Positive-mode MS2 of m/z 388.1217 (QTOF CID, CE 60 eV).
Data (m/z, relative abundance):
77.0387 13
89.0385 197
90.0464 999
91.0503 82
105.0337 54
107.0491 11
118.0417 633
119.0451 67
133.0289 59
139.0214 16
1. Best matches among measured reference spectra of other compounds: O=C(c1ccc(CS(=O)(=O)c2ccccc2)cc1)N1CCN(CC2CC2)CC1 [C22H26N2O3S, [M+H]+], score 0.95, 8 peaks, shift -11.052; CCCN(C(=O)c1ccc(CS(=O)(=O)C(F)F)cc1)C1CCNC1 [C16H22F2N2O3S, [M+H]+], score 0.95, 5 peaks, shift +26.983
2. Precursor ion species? [M+H]+
3. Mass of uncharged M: 387.1140
4. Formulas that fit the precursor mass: C20H21NO5S (+1.0 ppm), C18H23F2NO2S2 (+1.5 ppm), C14H19F5N3O2P (+2.4 ppm), C18H18FN5O2S (-5.4 ppm), C9H18F5N5O6 (-8.5 ppm); 128 CHNOPSFCl formulas within 10 ppm
5. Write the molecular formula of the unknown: C20H21NO5S
6. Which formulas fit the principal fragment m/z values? 118.0417 C8H6O+; 105.0337 C7H5O+; 90.0464 C7H6+; 89.0385 C7H5+
7. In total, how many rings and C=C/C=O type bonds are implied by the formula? 11
8. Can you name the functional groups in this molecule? carboxylic acid; amide; sulfone; benzene ring; pyrrolidine
9. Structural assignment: Cc1ccc(S(=O)(=O)Cc2ccc(C(=O)N3CCCC3C(=O)O)cc2)cc1
